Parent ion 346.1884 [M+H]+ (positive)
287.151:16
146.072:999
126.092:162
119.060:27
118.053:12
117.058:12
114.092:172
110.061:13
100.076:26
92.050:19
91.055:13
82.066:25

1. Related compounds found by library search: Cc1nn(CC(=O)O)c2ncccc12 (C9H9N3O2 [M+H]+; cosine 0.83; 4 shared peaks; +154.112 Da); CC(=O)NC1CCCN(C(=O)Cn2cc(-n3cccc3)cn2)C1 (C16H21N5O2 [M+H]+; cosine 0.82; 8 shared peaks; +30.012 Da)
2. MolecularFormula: C17H23N5O3
3. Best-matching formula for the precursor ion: C17H24N5O3+
4. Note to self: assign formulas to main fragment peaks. 146.072 C8H8N3+; 126.092 C7H12NO+; 114.092 C6H12NO+
5. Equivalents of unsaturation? 9
6. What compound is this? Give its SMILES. CNC(=O)C1(COC)CCCN1C(=O)Cn1nc(C)c2cccnc21
7. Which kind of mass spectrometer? Bruker timsTOF Pro 2
8. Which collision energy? 40 eV
9. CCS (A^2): 177.0
